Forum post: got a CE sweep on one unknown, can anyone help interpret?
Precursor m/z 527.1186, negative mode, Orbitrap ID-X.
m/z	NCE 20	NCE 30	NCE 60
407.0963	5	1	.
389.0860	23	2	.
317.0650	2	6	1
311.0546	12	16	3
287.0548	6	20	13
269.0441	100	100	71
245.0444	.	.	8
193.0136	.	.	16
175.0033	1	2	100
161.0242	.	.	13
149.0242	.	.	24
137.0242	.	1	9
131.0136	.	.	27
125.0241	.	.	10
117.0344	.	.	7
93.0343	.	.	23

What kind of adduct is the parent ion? [M-H]-
Determine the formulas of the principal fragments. 389.0860 C19H17O9-; 311.0546 C17H11O6-; 287.0548 C15H11O6-; 269.0441 C15H9O5-; 161.0242 C9H5O3-; 149.0242 C8H5O3-; 131.0136 C8H3O2-; 125.0241 C6H5O3-
Based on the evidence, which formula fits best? C26H24O12
Assigned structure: O=C(OC1C(c2c(O)cc(O)c(C(=O)c3ccc(O)cc3)c2O)OC(CO)C(O)C1O)c1ccc(O)cc1
